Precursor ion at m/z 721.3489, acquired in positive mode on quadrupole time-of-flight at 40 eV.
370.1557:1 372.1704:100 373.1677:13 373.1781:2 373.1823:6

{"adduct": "[2M+Na]+", "formula": "C18H24FN3O3"}
